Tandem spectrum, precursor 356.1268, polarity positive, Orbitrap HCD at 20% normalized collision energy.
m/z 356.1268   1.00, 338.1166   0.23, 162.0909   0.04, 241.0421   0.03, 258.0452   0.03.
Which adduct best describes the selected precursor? [M+H]+. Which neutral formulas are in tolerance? C18H18ClN5O (-1.3 ppm), C21H16F3NO (+3.2 ppm), C15H27ClFNOS2 (-3.2 ppm); 37 CHNOPSFCl formulas within 5 ppm. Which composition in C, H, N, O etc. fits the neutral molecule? C18H18ClN5O. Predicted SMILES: Cc1nc(C(C)C)ccc1C(=O)Nc1ccn(-c2ncccc2Cl)n1.
